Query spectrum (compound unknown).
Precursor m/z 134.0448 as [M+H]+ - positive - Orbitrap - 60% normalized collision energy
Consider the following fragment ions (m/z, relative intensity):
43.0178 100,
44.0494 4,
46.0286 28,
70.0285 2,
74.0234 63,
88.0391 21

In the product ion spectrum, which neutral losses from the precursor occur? CH2O2 (formic acid (or H2O + CO)) to 88.0391; C2H4O2 (acetic acid) to 74.0234. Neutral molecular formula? C4H7NO4. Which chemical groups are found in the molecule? carboxylic acid, primary amine. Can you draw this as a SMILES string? NC(CC(=O)O)C(=O)O. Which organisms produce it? Caenorhabditis elegans, Homo sapiens, Escherichia coli, Chondria armata and 19 more.
